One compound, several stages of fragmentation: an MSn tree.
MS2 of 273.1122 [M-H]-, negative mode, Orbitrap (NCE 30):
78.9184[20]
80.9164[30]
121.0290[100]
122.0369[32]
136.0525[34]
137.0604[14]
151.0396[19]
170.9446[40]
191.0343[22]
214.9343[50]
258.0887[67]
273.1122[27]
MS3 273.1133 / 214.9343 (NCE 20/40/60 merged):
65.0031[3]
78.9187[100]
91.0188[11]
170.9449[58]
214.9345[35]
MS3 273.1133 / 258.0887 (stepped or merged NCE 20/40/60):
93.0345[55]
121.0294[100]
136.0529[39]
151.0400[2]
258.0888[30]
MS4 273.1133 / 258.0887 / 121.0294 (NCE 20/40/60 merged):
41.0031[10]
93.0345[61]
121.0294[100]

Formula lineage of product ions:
C16H17O4-, minus CH3 gives C15H14O4-, minus C8H9O2 gives C7H5O2-
{"formula": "C16H18O4", "class": "Stilbenes", "smiles": "COc1cc(O)cc(CCc2ccc(OC)c(O)c2)c1", "name": "Gigantol"}
